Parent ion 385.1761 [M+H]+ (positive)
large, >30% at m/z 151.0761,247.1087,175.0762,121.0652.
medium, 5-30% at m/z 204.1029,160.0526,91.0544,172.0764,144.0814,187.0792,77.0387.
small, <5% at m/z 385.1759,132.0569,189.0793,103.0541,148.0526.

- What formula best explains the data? C21H24N2O5
- Precursor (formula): C21H25N2O5+
- Rings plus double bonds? 11
- What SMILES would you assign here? COc1ccc(CN2C(=O)NC3CC2(C)Oc2c(OC)cccc23)c(OC)c1
- Which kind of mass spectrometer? Bruker timsTOF Pro 2
- Which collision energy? stepped 20/40/60 eV
- Collision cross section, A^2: 186.1
